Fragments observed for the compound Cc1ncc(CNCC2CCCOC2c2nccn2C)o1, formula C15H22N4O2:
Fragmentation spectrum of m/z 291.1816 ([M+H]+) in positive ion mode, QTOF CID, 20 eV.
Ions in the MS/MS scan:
96.0455	9	C5H6NO+
167.1186	100	C9H15N2O+
179.1187	24	C10H15N2O+
196.1450	9	C10H18N3O+
262.1558	9	C14H20N3O2+
291.1821	86	C15H23N4O2+
